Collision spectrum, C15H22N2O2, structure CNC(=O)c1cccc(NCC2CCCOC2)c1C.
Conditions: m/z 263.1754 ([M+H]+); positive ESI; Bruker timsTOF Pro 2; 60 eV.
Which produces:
77.039 0.23 [C6H5+]
79.055 0.18 [C6H7+]
91.055 1.00 [C7H7+]
93.058 0.23
106.065 0.19 [C7H8N+]
117.058 0.21 [C8H7N+]
118.065 0.41 [C8H8N+]
120.081 0.68 [C8H10N+]
